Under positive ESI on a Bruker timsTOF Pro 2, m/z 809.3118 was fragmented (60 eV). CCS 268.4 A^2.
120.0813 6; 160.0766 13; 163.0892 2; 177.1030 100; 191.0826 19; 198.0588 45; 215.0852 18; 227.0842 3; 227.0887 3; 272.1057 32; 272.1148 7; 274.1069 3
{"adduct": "[2M+H]+", "formula": "C19H24N4O4S", "precursor_ion": "C38H49N8O8S2+", "fragments": "272.1057 C11H18N3O3S+, 177.1030 C10H13N2O+, 160.0766 C10H10NO+, 120.0813 C8H10N+", "smiles": "CNS(=O)(=O)Cc1ccc(CNC(=O)CNC(=O)NCc2ccccc2)cc1", "name": "2-[(benzylcarbamoyl)amino]-N-({4-[(methylsulfamoyl)methyl]phenyl}methyl)acetamide"}
